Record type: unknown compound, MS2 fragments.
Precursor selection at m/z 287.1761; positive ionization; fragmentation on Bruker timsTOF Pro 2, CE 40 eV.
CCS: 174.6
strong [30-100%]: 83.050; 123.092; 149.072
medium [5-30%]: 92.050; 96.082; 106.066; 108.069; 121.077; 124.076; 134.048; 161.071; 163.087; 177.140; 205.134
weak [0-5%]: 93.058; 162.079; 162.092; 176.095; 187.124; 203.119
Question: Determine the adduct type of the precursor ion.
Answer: [M+H]+
Question: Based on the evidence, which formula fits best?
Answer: C17H22N2O2
Question: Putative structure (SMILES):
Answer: CC1CC1C(=O)Nc1cccc(N(C)C(=O)C2CC2C)c1
